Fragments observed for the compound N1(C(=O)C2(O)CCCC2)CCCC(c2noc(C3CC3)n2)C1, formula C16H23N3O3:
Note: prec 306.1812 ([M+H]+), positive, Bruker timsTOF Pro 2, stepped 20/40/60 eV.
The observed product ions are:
(306.1819 m/z, 23) <C16H24N3O3+>
(288.1714 m/z, 64) <C16H22N3O2+>
(260.1767 m/z, 5) <C15H22N3O+>
(220.1451 m/z, 13) <C12H18N3O+>
(220.1085 m/z, 11) <C11H14N3O2+>
(194.1293 m/z, 100) <C10H16N3O+>
(175.1232 m/z, 3)
(165.1026 m/z, 3) <C9H13N2O+>
(152.0823 m/z, 3) <C7H10N3O+>
(127.0867 m/z, 3)
(126.1029 m/z, 46) <C6H12N3+>
(109.0762 m/z, 11) <C6H9N2+>
(95.0494 m/z, 59) <C6H7O+>
(85.0651 m/z, 6) <C5H9O+>
(84.0808 m/z, 3) <C5H10N+>
(69.0340 m/z, 4) <C4H5O+>
(67.0546 m/z, 10) <C5H7+>
(65.0388 m/z, 2) <C5H5+>
